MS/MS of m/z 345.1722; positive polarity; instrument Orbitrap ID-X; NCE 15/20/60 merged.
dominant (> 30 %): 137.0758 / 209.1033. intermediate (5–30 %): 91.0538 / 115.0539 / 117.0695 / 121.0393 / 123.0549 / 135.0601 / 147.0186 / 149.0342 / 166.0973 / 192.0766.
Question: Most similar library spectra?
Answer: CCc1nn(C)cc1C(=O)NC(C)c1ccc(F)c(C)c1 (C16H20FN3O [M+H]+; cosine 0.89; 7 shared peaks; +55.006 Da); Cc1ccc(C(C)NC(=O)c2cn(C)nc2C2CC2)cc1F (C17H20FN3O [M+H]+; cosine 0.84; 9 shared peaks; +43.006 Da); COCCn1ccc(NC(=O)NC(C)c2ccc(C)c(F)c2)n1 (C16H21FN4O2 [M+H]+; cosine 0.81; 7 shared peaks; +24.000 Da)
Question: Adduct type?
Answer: [M+H]+
Question: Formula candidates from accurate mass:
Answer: C18H21FN4O2 (+0.2 ppm), C11H29N4O4PS (+0.6 ppm), C11H21FN10S (-1.8 ppm), C12H27Cl2FN6 (-2.6 ppm), C15H27F3O3S (+4.7 ppm); 27 CHNOPSFCl formulas within 5 ppm
Question: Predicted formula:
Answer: C18H21FN4O2
Question: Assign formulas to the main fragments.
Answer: 209.1033 C9H13N4O2+; 137.0758 C9H10F+; 121.0393 C6H5N2O+; 117.0695 C9H9+; 115.0539 C9H7+
Question: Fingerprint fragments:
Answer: 91.0538 = benzyl/tropylium
Question: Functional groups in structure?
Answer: amide; urea; benzene ring; pyridine; aryl fluoride
Question: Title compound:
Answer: 6-({[(1R)-1-(4-fluoro-2-methylphenyl)ethyl]carbamoyl}amino)-N,N-dimethylpyridine-3-carboxamide
Question: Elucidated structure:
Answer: N(C(=O)Nc1ccc(C(=O)N(C)C)cn1)C(C)c1ccc(F)cc1C
